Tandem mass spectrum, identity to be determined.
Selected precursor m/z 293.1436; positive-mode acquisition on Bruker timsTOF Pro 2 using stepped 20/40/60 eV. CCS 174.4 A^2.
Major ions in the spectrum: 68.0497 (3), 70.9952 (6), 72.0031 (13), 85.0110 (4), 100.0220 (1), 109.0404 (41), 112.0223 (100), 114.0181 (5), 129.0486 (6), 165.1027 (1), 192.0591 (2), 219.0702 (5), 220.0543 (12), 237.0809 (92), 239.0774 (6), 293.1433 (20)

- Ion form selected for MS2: [M+H]+
- Deduce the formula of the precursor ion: C14H21N4OS+
- m/z 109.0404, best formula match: C5H5N2O+
- Provide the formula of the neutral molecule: C14H20N4OS
- What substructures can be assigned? amide; pyrazole; thiazole
- Assigned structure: Cc1csc(CNC(=O)c2cc(C)n(C(C)(C)C)n2)n1
- Assigned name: 1-tert-butyl-5-methyl-N-[(4-methyl-1,3-thiazol-2-yl)methyl]-1H-pyrazole-3-carboxamide
